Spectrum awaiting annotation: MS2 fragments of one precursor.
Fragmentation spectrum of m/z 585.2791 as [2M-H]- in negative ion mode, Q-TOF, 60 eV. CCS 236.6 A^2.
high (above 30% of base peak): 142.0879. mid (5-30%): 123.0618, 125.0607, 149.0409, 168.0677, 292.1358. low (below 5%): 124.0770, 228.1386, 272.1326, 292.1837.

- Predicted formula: C16H20FNO3
- What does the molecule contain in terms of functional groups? carboxylic acid; amide; benzene ring; aryl fluoride
- Deduced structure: Cc1ccc(F)c(CC(=O)NC2CCC(C(=O)O)CC2)c1
